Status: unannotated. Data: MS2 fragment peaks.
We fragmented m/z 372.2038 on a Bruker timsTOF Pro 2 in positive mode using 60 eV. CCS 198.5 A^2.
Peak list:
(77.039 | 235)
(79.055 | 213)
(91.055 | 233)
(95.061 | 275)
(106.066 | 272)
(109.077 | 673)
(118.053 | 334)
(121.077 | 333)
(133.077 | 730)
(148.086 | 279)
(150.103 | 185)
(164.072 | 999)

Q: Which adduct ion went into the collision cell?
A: [M+H]+
Q: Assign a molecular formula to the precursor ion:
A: C19H26N5O3+
Q: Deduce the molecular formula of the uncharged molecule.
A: C19H25N5O3
Q: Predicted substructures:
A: amide, pyrrolidine, pyrazole
Q: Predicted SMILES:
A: CC(=O)NC1CN(C(=O)c2noc3c2CCCCC3)CC1c1ccnn1C
